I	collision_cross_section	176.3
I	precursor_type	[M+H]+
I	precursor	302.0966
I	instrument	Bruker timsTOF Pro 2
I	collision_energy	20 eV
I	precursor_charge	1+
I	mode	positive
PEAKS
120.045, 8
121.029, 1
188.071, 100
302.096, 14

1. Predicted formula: C15H15N3O2S
2. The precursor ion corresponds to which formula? C15H16N3O2S+
3. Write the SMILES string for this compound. Cc1cnc(NC(=O)c2ccc(NC(=O)C3CC3)cc2)s1
4. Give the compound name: 4-cyclopropaneamido-N-(5-methyl-1,3-thiazol-2-yl)benzamide
